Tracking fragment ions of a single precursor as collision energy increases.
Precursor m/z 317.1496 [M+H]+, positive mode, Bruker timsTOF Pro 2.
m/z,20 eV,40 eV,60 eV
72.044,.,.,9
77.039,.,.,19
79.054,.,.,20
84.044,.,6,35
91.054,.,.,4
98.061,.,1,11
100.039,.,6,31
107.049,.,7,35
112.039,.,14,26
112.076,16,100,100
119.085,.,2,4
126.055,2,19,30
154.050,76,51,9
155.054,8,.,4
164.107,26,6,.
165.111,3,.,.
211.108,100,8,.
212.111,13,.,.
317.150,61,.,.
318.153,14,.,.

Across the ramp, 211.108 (C10H15N2O3+) is the base peak at the low end and 112.076 (C6H10NO+) at the high end.
Formula: C17H20N2O4
Smiles: C(CN1C(=O)CCC1=O)C(=O)N1Cc2ccccc2OC(C)C1
